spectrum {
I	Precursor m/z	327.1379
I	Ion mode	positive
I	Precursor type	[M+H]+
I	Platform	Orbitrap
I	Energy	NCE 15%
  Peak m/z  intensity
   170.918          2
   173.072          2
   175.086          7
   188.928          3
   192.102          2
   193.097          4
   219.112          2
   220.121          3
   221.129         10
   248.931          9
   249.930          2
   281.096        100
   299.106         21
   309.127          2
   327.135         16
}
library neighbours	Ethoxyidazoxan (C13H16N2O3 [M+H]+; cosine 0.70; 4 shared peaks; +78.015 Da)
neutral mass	326.1300
formula	C15H22N2O4S
fragments	299.106 C13H19N2O4S+; 281.096 C13H17N2O3S+; 221.129 C12H17N2O2+
smiles	CCCS(=O)(=O)N1CCc2ccc(NC(=O)OCC)cc2C1
